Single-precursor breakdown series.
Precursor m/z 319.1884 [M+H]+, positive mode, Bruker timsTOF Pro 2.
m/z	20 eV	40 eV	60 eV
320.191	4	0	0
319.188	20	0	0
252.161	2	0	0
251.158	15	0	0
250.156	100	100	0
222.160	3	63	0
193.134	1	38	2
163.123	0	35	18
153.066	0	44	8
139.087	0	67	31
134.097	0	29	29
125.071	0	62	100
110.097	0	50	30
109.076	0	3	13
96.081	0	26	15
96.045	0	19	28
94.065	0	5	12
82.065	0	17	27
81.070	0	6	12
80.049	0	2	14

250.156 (C13H20N3O2+) rules the low-energy spectrum, and 125.071 (C6H9N2O+) rules the high-energy one.
{"fragments": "250.156 C13H20N3O2+, 222.160 C12H20N3O+, 153.066 C7H9N2O2+, 125.071 C6H9N2O+, 110.097 C7H12N+, 109.076 C6H9N2+, 96.081 C6H10N+, 94.065 C6H8N+", "formula": "C15H22N6O2", "smiles": "Cn1c(CN2CCCCC2Cn2cncn2)cc(=O)n(C)c1=O"}
